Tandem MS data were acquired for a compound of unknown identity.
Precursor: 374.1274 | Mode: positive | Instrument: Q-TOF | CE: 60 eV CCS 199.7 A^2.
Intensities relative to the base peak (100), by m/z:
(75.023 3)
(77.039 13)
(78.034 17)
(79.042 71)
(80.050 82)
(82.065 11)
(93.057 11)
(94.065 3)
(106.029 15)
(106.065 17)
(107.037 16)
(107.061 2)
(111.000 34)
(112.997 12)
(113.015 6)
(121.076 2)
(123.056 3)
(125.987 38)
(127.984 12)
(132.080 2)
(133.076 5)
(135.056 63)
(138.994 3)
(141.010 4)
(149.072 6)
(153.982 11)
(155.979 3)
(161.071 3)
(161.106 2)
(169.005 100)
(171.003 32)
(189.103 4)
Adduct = [M+H]+
Formula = C19H20ClN3O3
Smiles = COc1cc(Cl)ccc1C(=O)NC1CCN(C(=O)c2ccncc2)CC1
Name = 4-chloro-2-methoxy-N-[1-(pyridine-4-carbonyl)piperidin-4-yl]benzamide
